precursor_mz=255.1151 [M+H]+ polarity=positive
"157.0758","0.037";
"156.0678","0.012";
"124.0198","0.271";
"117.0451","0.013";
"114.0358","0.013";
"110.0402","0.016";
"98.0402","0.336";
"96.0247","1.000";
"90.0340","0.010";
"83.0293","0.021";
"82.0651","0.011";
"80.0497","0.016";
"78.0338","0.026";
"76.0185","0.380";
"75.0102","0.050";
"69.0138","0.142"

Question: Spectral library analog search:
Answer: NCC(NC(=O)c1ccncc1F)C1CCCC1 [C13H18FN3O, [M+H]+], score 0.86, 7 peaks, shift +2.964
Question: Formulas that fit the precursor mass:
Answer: C12H15FN2O3 (+4.5 ppm), C9H20Cl2N4 (+5.2 ppm), C20H14 (-6.8 ppm), C7H16ClFN6O (+7.9 ppm); 19 CHNOPSFCl formulas within 10 ppm
Question: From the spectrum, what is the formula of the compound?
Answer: C12H15FN2O3
Question: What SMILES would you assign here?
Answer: O(C)C1CC(CO)N(C(=O)c2ccncc2F)C1
Question: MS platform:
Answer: Bruker timsTOF Pro 2
Question: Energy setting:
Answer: 60 eV
